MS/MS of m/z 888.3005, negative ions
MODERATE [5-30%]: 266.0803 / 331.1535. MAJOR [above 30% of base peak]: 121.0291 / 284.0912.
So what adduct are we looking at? [M+Cl]-
neutral_monoisotopic_mass: 853.3310
Identify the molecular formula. C47H51NO14
Product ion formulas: 121.0291 C7H5O2-
Inferred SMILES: CC(=O)OC1C(=O)C2(C)C(O)CC3OCC3(OC(C)=O)C2C(OC(=O)c2ccccc2)C2(O)CC(OC(=O)C(O)C(NC(=O)c3ccccc3)c3ccccc3)C(C)=C1C2(C)C
Exam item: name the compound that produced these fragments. 7-Epitaxol
Producer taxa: Taxus cuspidata, Taxus baccata, Taxus brevifolia and others
MS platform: Orbitrap ID-X
Collision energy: NCE 30%
